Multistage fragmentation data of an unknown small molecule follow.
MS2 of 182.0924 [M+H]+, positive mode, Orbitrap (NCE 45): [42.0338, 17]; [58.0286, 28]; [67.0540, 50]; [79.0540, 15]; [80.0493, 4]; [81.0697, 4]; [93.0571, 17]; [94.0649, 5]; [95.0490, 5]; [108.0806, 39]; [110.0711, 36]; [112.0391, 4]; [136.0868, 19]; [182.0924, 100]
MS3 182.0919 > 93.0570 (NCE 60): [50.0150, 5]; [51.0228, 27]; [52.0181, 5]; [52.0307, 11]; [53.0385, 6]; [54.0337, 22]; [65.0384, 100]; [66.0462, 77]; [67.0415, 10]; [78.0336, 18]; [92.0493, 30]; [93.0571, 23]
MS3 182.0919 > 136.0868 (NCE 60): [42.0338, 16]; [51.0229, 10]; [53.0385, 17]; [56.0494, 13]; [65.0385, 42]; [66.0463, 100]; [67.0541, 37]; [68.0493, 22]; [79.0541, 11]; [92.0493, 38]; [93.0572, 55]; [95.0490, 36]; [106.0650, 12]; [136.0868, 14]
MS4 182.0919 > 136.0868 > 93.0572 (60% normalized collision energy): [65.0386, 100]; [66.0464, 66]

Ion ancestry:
C8H12N3O2+ -(CH2O2)-> C7H10N3+ -(CH3N2)-> C6H7N+
formula	C8H11N3O2
smiles	Cn1nnc2c1CC(C(=O)O)CC2
